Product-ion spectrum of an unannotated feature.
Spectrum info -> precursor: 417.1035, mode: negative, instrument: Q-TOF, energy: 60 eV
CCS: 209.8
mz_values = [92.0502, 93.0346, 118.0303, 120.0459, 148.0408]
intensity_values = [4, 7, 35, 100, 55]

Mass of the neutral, [M-H]- basis: 417.1035 + 1.0073 = 418.1108 Da
Elemental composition C22H18N4O3S (+1.9 ppm, RDBE 16), picked from 230 formulas within 10 ppm.
The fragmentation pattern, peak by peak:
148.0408 C8H6NO2-, loss of C14H11N3OS
120.0459 C7H6NO-, loss of C15H11N3O2S
118.0303 C7H4NO-, loss of C15H13N3O2S
93.0346 C6H5O-, loss of C16H12N4O2S
92.0502 C6H6N-, loss of C16H11N3O3S
What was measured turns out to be C1(=O)COc2ccccc2N1CCC(=O)Nc1ccc(-c2cn3ccsc3n2)cc1, i.e. C22H18N4O3S.
